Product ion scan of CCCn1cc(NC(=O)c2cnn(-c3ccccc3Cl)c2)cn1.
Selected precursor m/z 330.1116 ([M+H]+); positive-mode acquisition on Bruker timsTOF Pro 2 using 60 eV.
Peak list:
# 30-100%
111.000 [C6H4Cl+] 138.011 142.053 [C9H6N2+] 150.011 205.017 [C10H6ClN2O+]
# 5-30%
114.034 123.000 178.006
CCS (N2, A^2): 188.0
